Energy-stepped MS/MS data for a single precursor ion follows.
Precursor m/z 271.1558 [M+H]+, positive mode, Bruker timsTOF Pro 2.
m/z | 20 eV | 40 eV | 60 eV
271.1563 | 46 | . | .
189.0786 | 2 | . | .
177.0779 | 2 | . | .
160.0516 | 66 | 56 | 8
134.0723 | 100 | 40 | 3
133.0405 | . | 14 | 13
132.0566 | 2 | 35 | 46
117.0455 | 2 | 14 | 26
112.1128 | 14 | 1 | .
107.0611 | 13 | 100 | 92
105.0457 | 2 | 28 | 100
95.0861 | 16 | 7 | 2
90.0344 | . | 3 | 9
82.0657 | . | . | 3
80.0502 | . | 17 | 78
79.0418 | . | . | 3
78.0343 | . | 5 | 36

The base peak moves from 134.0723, C7H8N3+, at the lowest energy to 105.0457, C6H5N2+, at the highest.
What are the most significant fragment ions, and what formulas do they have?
160.0516 C8H6N3O+; 134.0723 C7H8N3+; 132.0566 C7H6N3+; 117.0455 C7H5N2+; 112.1128 C7H14N+; 107.0611 C6H7N2+; 105.0457 C6H5N2+; 95.0861 C7H11+
Chemical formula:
C15H18N4O
Putative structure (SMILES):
CC1CC1C1CC1NC(=O)Nc1cnn2ccccc12
